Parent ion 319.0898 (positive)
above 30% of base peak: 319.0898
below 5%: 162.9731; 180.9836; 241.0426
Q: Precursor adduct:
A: [M+H]+
Q: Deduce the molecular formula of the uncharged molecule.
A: C19H14N2OS
Q: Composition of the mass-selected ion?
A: C19H15N2OS+
Q: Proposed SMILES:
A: O=c1[nH]c(Cc2ccccc2)nc2scc(-c3ccccc3)c12
Q: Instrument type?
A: Orbitrap ID-X
Q: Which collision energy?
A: 20% (normalized)
